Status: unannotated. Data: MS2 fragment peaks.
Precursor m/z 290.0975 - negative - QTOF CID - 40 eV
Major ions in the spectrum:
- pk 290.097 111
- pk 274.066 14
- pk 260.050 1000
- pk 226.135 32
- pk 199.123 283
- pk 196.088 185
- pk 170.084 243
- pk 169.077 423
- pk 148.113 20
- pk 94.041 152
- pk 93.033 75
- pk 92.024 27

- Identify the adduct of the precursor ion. [M-H]-
- Major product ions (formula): 260.050 C12H10N3O2S-, 94.041 C4H4N3-
- Neutral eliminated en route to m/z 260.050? C2H6
- Predicted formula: C14H17N3O2S
- What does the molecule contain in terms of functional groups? aniline nitrogen, sulfonamide, benzene ring
- Annotation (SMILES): CCC(C)c1ccc(S(=O)(=O)Nc2cnccn2)cc1
